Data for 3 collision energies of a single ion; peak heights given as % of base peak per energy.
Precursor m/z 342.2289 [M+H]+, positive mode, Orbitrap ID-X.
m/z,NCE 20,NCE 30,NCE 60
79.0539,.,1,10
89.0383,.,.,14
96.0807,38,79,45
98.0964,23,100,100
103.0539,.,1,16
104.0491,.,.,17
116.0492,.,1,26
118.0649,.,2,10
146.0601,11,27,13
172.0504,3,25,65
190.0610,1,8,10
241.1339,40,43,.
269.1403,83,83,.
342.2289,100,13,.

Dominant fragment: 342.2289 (C19H28N5O+) at low energy, 98.0964 (C6H12N+) at high energy.
Which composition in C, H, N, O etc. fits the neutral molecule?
C19H27N5O
Best-matching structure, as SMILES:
CC(C)N(C)CC1CCN(C(=O)c2n[nH]nc2-c2ccccc2)CC1
